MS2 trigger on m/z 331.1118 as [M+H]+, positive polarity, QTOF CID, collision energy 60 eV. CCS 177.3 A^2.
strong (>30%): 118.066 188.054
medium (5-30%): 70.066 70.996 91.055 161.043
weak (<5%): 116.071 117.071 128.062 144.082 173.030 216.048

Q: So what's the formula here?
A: C17H18N2O3S
Q: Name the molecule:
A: (2R)-1-{2-[2-(4-methylphenyl)-1,3-thiazol-4-yl]acetyl}pyrrolidine-2-carboxylic acid
Q: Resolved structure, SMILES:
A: C1CCC(C(=O)O)N1C(=O)Cc1csc(-c2ccc(C)cc2)n1
